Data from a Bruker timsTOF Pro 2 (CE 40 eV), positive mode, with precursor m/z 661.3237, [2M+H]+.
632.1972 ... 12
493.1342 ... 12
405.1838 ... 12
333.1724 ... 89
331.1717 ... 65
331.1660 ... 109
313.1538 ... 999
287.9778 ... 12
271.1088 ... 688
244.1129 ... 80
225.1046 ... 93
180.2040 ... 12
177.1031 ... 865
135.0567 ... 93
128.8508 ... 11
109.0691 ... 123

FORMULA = C18H22N2O4
FRAGMENTS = 331.1660 C18H23N2O4+; 313.1538 C18H21N2O3+; 271.1088 C15H15N2O3+; 177.1031 C10H13N2O+; 135.0567 C7H7N2O+
GROUPS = carboxylic acid, amide, nitrile, benzene ring
SMILES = CC(C)Oc1ccc(C#N)cc1NC(=O)CC1(C(=O)O)CCCC1
NAME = 1-({[5-cyano-2-(propan-2-yloxy)phenyl]carbamoyl}methyl)cyclopentane-1-carboxylic acid
